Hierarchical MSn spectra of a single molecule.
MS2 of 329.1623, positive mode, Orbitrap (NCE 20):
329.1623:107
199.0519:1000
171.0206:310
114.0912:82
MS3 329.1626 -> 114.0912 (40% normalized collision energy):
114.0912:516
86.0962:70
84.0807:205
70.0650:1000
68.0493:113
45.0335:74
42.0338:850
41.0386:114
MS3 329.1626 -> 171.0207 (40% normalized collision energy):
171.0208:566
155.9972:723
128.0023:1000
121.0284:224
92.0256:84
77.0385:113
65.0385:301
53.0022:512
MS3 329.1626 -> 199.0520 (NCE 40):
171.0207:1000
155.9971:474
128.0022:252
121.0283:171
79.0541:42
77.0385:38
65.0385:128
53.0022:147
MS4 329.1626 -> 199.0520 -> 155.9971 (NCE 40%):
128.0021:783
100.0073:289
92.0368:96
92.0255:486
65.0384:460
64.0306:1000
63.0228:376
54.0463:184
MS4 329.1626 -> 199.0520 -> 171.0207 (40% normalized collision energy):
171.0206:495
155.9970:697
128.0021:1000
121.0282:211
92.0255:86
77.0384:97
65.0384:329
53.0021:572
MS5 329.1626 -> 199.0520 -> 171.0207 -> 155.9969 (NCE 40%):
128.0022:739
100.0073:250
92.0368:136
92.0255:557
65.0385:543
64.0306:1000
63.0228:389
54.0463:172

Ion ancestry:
C16H26ClN2O3+ -(C10H14ClNO2)-> C6H12NO+
C16H26ClN2O3+ -(C8H18N2O)-> C8H8ClO2+
C16H26ClN2O3+ -(C6H14N2O)-> C10H12ClO2+ -(C3H7)-> C7H5ClO2+
C16H26ClN2O3+ -(C6H14N2O)-> C10H12ClO2+ -(C2H4)-> C8H8ClO2+ -(CH3)-> C7H5ClO2+
Question: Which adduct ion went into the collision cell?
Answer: [M+H]+
Question: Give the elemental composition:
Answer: C16H25ClN2O3
Question: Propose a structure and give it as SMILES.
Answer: CCOc1c(Cl)cc(CNCCN2CCOCC2)cc1OC
Question: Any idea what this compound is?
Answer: N-(3-chloro-4-ethoxy-5-methoxybenzyl)-2-(morpholin-4-yl)ethanamine
